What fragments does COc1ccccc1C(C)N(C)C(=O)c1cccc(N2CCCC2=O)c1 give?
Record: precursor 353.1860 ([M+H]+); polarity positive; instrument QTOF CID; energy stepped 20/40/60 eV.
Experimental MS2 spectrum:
77.039/10 <C6H5+>
79.055/12 <C6H7+>
103.055/12 <C8H7+>
105.070/37 <C8H9+>
120.057/5 <C8H8O+>
135.081/100 <C9H11O+>
160.076/13 <C10H10NO+>
162.091/3 <C10H12NO+>
188.071/46 <C11H10NO2+>
219.114/45 <C12H15N2O2+>
CCS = 186.0
